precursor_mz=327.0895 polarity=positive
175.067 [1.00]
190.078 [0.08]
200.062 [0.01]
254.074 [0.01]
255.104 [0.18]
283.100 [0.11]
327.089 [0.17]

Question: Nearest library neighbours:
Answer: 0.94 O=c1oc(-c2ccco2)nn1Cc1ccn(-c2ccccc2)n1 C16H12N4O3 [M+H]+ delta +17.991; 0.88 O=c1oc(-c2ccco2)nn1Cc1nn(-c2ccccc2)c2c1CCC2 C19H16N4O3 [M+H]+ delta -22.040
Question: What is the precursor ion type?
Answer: [M+H]+
Question: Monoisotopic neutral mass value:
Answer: 326.0815
Question: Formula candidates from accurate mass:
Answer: C11H20ClF4O2P (-1.0 ppm), C16H11FN4O3 (+2.2 ppm), C11H11F5N4O2 (+6.2 ppm), C14H10F4N4O (+9.7 ppm); 80 CHNOPSFCl formulas within 10 ppm
Question: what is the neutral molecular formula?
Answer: C16H11FN4O3
Question: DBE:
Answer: 13
Question: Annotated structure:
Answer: O=c1oc(-c2ccco2)nn1Cc1ccn(-c2cccc(F)c2)n1
Question: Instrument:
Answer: Bruker timsTOF Pro 2
Question: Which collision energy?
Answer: 20 eV
Question: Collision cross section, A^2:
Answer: 173.7
